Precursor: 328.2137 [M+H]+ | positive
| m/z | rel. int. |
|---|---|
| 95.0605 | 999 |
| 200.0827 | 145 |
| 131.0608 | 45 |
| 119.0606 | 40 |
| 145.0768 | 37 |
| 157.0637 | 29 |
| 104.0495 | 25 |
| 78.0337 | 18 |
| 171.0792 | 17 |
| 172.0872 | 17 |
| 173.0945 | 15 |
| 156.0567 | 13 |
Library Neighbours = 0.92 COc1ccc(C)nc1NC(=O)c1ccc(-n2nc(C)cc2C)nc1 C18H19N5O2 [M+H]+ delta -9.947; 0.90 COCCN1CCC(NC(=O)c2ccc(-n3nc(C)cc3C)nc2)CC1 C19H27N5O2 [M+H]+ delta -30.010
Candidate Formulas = C18H25N5O (+1.6 ppm), C18H33NS2 (+3.0 ppm), C17H30ClN3O (-4.0 ppm), C13H25F4N5 (+5.5 ppm); 18 CHNOPSFCl formulas within 10 ppm
Formula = C18H25N5O
Fragments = 200.0827 C11H10N3O+; 119.0606 C7H7N2+; 95.0605 C5H7N2+
Groups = amide, tertiary amine, pyridine, pyrazole
Smiles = Cc1cc(C)n(-c2ccc(C(=O)NCC(C3CC3)N(C)C)cn2)n1
Instrument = Bruker timsTOF Pro 2
Collision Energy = 60 eV
Ccs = 190.9
